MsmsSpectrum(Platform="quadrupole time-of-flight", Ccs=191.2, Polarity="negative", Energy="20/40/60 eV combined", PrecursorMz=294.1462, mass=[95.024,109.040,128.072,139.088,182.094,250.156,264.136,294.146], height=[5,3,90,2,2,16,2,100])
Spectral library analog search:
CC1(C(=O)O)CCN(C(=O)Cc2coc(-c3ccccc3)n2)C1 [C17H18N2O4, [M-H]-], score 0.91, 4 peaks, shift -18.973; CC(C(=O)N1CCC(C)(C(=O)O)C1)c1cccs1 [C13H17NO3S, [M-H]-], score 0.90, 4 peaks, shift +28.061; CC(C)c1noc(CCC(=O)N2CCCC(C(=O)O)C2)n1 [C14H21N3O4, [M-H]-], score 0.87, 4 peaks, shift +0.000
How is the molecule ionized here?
[M-H]-
What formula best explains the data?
C14H21N3O4
Precursor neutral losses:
CO2 (carbon dioxide) to 250.156
Does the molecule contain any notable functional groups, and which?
carboxylic acid, amide, pyrrolidine
Inferred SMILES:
CC(C)c1noc(CCC(=O)N2CCC(C)(C(=O)O)C2)n1
